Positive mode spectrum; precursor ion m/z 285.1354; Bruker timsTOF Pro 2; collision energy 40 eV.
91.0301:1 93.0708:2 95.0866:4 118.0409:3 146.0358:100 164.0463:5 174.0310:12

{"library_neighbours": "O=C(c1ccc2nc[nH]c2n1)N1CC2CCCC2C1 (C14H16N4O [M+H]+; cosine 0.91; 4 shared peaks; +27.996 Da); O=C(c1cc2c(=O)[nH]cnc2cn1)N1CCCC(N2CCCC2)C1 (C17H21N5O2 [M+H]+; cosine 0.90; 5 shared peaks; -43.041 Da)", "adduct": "[M+H]+", "formula": "C15H16N4O2", "fragments": "174.0310 C8H4N3O2+; 146.0358 C7H4N3O+; 95.0866 C7H11+", "smiles": "O=C(NCC1(C2CC2)CC1)c1cc2c(=O)[nH]cnc2cn1"}
